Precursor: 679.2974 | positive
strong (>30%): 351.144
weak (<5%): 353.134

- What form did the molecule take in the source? [2M+Na]+
- what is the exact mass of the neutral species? 328.1535
- From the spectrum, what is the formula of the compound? C17H20N4O3
- Any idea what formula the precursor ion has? C34H40N8NaO6+
- MS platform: Bruker timsTOF Pro 2
- CE: 40 eV
- CCS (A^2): 255.7
